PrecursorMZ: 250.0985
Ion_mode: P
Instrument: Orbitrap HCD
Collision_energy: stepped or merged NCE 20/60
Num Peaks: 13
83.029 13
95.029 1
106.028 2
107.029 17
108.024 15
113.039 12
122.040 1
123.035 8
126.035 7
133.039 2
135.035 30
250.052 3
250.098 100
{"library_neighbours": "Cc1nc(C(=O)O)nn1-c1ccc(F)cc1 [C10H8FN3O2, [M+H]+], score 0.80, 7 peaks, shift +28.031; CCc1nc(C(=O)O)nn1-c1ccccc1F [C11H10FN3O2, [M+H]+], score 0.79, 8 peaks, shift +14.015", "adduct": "[M+H]+", "formula": "C12H12FN3O2", "groups": "carboxylic acid; benzene ring; aryl fluoride", "smiles": "CC(C)c1nc(C(=O)O)nn1-c1cccc(F)c1"}
